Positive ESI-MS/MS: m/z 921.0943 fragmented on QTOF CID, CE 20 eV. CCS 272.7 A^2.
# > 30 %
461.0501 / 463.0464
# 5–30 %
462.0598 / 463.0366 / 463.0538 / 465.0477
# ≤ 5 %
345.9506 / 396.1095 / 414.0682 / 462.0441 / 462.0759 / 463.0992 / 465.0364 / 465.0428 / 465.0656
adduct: [2M+H]+
formula: C19H19Cl2FN2O4S
